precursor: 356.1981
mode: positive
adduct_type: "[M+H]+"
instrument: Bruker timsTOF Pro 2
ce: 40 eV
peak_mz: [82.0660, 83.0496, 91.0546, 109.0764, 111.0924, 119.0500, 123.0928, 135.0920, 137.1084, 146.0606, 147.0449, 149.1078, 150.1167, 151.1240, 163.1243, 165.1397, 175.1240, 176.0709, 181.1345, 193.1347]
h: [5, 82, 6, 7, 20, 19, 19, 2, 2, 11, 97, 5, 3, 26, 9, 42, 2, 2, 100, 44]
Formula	C20H25N3O3
Smiles	Cc1nn(C)c(C)c1C1OCCC1CNC(=O)c1ccc2c(c1)COC2
